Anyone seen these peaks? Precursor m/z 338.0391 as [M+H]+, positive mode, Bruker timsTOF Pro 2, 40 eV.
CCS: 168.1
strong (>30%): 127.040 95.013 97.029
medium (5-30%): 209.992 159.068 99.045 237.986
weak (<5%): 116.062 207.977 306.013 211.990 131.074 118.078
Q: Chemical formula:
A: C15H16BrNO3
Q: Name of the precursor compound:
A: methyl 1-(7-bromo-1,2,3,4-tetrahydroisoquinoline-2-carbonyl)cyclopropane-1-carboxylate
Q: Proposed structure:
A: COC(=O)C1(C(=O)N2CCc3ccc(Br)cc3C2)CC1
